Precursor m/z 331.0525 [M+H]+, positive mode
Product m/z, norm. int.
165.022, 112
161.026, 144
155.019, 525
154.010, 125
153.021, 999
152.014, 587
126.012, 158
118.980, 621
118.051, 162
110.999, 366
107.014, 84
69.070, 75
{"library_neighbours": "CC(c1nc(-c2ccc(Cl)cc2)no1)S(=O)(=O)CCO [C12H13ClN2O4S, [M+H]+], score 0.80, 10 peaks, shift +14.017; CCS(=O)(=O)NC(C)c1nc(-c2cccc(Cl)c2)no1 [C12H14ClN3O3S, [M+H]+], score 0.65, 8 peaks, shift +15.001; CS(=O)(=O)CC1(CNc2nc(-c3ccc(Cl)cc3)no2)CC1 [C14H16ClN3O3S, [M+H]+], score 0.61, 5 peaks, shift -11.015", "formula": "C13H15ClN2O4S", "smiles": "CC(c1nc(-c2ccc(Cl)cc2)no1)S(=O)(=O)CCCO", "instrument": "Bruker timsTOF Pro 2", "collision_energy": "40 eV", "ccs": "172.7"}
